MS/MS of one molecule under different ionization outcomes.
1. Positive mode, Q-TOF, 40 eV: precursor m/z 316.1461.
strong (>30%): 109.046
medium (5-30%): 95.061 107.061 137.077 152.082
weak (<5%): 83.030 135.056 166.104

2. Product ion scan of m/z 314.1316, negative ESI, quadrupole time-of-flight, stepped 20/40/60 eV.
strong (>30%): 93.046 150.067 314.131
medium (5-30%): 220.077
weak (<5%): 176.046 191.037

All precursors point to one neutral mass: 315.1388 from 316.1461 as [M+H]+; 315.1389 from 314.1316 as [M-H]-.
FORMULA: C17H18FN3O2
FRAGMENTS: from the [M+H]+ precursor, 152.082 C7H10N3O+, 137.077 C9H10F+, 109.046 C7H6F+
SMILES: CCC(C(=O)NCC(=O)Nc1cccnc1)c1ccc(F)cc1
